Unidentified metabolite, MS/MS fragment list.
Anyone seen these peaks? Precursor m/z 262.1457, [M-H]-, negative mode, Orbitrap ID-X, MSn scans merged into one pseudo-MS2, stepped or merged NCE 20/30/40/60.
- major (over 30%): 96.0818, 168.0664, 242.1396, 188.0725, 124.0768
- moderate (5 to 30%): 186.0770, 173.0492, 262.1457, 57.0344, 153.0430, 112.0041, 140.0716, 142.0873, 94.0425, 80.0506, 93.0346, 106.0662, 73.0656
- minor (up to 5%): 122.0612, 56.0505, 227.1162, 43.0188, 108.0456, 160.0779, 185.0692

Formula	C12H22FNO4
Groups	carboxylic acid, carbamate
Smiles	CN(C(=O)OC(C)(C)C)C(CC(C)(C)F)C(=O)O
